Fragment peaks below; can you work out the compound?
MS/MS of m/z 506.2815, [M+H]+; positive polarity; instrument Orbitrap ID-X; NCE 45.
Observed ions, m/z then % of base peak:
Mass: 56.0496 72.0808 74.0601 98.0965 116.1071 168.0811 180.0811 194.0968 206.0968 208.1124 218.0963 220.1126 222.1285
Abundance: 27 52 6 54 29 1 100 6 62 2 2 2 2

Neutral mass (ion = [M+H]+): 506.2815 - 1.0073 = 505.2742 Da.
5 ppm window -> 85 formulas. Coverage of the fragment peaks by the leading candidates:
C30H36FN3O3 +0.3 ppm, 100%
C31H40NO3P -0.7 ppm, 100%
C33H35N3O2 +2.6 ppm, 100%
Tie-break: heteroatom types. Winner C33H35N3O2 (+2.6 ppm, RDBE 18); runner-up C30H36FN3O3 needs more element kinds.
Fragment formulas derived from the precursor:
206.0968 C15H12N+, loss of C18H24N2O2
180.0811 C13H10N+, loss of C20H26N2O2
116.1071 C6H14NO+, loss of C27H22N2O
98.0965 C6H12N+, loss of C27H24N2O2
72.0808 C4H10N+, loss of C29H26N2O2
Fragment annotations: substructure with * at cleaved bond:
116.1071 *CC(O)CNC(C)C
98.0965 *CC(*)CNC(C)C
72.0808 *CNC(C)C
It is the C33H35N3O2 compound drawn as CC(C)NCC(O)COC(Cn1c2ccccc2c2ccccc21)Cn1c2ccccc2c2ccccc21.
